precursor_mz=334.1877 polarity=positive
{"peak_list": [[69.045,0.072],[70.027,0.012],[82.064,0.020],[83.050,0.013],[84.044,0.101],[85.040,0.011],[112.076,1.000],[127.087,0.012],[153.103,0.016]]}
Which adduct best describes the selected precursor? [M+H]+
Calculate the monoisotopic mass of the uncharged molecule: 333.1801
What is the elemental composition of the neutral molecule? C16H23N5O3
Product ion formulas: 112.076 C6H10NO+, 84.044 C4H6NO+, 69.045 C3H5N2+
Proposed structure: Cc1noc(C2C(C)OCCN2Cc2nc(C3CCCC3)no2)n1
What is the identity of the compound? (2R,3S)-4-[(3-cyclopentyl-1,2,4-oxadiazol-5-yl)methyl]-2-methyl-3-(3-methyl-1,2,4-oxadiazol-5-yl)morpholine
MS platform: Bruker timsTOF Pro 2
CE: 60 eV
CCS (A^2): 178.4
